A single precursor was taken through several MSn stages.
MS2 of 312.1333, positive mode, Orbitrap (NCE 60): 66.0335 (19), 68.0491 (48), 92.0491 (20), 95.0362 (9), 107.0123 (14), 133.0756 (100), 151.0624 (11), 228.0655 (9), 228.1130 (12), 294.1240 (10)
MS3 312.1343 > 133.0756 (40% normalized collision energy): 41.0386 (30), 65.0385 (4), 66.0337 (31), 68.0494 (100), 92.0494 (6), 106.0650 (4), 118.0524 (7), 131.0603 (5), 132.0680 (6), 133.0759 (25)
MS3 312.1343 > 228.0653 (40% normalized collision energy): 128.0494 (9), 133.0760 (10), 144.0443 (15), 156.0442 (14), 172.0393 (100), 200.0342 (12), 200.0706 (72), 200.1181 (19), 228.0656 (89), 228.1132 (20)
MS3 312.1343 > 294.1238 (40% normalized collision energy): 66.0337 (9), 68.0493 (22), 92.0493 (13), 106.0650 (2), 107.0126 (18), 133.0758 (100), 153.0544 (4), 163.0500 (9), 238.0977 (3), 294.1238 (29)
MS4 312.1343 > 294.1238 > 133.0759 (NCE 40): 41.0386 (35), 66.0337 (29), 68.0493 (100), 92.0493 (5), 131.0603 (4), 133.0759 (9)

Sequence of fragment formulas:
C17H18N3O3+ -(C9H9NO3)-> C8H9N2+
C17H18N3O3+ -(H2O)-> C17H16N3O2+ -(C9H7NO2)-> C8H9N2+
Q: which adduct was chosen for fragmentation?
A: [M+H]+
Q: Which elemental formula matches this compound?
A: C17H17N3O3
Q: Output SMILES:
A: Cc1cc(C(=O)Nc2ccc3c(c2)OCCO3)nc(C2CC2)n1
